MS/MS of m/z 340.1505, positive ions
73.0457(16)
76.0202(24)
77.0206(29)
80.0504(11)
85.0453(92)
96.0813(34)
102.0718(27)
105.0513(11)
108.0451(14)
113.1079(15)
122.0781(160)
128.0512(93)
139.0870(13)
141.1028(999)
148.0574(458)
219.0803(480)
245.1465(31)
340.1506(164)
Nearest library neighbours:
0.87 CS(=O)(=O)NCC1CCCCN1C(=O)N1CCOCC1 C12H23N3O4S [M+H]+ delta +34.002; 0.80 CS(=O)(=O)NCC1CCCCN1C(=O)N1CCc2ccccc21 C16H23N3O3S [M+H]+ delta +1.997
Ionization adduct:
[M+H]+
Formula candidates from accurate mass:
C13H23F2N3O3S (+1.2 ppm), C8H18F5N7O2 (-2.9 ppm), C14H26ClNO6 (-4.8 ppm), C10H23Cl2N9 (-6.3 ppm), C13H18FN7O3 (-6.8 ppm); 49 CHNOPSFCl formulas within 10 ppm
What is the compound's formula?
C13H23F2N3O3S
PRECURSOR_FORMULA:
C13H24F2N3O3S+
Groups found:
sulfonamide, urea, piperidine
In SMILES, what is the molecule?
CS(=O)(=O)NCC1CCCCN1C(=O)N1CCC(F)(F)CC1
Identify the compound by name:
N-{[1-(4,4-difluoropiperidine-1-carbonyl)piperidin-2-yl]methyl}methanesulfonamide
Instrument:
Bruker timsTOF Pro 2
Collision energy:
20/40/60 eV combined
Collision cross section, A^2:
169.4
